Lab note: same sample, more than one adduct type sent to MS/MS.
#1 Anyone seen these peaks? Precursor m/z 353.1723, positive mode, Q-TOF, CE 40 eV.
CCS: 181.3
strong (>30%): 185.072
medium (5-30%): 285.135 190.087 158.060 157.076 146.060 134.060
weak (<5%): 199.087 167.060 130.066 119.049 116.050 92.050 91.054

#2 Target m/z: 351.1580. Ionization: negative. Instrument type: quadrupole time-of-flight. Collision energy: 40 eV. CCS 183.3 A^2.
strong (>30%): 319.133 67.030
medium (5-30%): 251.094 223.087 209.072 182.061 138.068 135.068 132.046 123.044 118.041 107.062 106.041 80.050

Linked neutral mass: 352.1650 from 353.1723 as [M+H]+, 352.1653 from 351.1580 as [M-H]-
{"formula": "C18H20N6O2", "fragments": "from the [M+H]+ precursor, 285.135 C15H17N4O2+, 185.072 C11H9N2O+, 158.060 C10H8NO+, 157.076 C10H9N2+, 134.060 C8H8NO+", "smiles": "COC1CN(C(=O)c2ccccc2Cn2cccn2)CC1c1c[nH]nn1"}
